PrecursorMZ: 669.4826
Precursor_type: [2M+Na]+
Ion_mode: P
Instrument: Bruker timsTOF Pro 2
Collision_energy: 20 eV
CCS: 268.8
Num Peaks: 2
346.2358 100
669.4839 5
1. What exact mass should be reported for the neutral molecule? 323.2460
2. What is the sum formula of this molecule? C19H33NO3
3. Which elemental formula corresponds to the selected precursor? C38H66N2NaO6+
